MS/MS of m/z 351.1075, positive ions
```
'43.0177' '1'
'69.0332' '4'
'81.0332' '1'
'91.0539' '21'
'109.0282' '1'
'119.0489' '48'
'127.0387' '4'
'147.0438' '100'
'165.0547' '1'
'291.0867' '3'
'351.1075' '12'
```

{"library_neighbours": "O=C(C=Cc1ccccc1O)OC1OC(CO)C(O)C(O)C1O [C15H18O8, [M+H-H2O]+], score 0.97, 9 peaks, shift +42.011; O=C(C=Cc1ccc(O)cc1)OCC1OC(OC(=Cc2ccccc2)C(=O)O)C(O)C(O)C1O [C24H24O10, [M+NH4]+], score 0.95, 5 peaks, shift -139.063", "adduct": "[M+H-H2O]+", "formula": "C17H20O9", "fragments": "147.0438 C9H7O2+, 119.0489 C8H7O+, 91.0539 C7H7+", "class": "Cinnamic acids and derivatives / Hydroxycinnamic acids and derivatives", "smiles": "CC(=O)OC1C(O)C(CO)OC(O)C1OC(=O)C=Cc1ccc(O)cc1", "instrument": "Orbitrap ID-X", "collision_energy": "merged NCE 15/20/30/60"}
